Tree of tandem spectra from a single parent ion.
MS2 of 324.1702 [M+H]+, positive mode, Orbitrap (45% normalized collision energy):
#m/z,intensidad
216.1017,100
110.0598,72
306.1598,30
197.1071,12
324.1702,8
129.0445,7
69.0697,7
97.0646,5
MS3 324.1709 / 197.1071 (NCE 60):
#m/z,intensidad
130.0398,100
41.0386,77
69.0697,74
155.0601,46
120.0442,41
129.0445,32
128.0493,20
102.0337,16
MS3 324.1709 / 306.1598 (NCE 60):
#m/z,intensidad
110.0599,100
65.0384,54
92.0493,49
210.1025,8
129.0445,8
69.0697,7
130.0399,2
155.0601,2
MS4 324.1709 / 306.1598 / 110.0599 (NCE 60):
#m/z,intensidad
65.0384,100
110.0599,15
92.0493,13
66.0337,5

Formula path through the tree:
C19H22N3O2+, minus C6H9NO2 gives C13H13N2+
C19H22N3O2+, minus H2O gives C19H20N3O+, minus C13H12N2 gives C6H8NO+
1. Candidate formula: C19H21N3O2
2. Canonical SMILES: Cc1ccnc(NC(=O)c2cccc(NC(=O)C3CCCC3)c2)c1
